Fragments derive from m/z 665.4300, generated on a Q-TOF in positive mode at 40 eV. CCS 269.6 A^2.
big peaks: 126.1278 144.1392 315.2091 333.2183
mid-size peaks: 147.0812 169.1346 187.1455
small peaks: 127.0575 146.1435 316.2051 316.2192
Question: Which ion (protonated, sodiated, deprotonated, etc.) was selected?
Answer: [2M+H]+
Question: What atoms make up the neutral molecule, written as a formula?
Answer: C19H28N2O3
Question: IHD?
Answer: 7
Question: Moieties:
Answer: methoxy, urea, benzene ring, morpholine
Question: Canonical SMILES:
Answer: O(C)c1cccc2c1CCC2NC(=O)N1CC(C)(C)OC(C)(C)C1
